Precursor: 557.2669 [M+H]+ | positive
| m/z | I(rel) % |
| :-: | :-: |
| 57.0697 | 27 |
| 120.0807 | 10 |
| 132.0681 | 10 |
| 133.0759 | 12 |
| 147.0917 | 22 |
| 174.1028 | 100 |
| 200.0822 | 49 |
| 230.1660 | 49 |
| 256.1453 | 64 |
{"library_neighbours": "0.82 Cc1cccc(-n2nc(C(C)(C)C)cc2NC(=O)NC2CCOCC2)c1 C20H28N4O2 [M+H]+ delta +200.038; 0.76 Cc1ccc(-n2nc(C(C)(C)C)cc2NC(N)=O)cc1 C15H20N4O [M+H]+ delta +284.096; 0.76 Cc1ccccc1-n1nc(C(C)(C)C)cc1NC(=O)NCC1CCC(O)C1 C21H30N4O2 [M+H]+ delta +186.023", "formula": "C31H33FN6O3", "fragments": "200.0822 C11H10N3O+, 174.1028 C10H12N3+, 57.0697 C4H9+", "groups": "alcohol; urea; benzene ring; pyrazole; aryl fluoride", "smiles": "Cc1ccc(-n2nc(C(C)(C)C)cc2NC(=O)NCc2cc(F)ccc2Oc2ccc3c(cnn3CCO)c2)cc1", "name": "Pexmetinib", "instrument": "Orbitrap ID-X", "collision_energy": "NCE 60%"}
